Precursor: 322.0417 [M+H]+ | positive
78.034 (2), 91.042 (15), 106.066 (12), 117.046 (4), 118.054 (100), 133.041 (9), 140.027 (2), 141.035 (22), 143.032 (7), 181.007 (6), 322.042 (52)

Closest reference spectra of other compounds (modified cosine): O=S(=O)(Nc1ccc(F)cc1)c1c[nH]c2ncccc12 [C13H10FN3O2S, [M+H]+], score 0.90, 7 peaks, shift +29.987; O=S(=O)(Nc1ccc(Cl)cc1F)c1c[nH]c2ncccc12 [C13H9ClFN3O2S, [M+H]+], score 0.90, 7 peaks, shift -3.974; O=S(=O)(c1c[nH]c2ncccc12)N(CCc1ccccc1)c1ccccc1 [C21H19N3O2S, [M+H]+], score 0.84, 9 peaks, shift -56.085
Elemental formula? C14H12ClN3O2S
Which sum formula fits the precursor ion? C14H13ClN3O2S+
Which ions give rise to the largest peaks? 181.007 C7H5N2O2S+; 106.066 C7H8N+; 91.042 C6H5N+
Q: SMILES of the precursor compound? Cc1cc(Cl)ccc1NS(=O)(=O)c1c[nH]c2ncccc12
Instrument: Bruker timsTOF Pro 2
Energy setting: 20/40/60 eV combined
CCS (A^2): 172.7
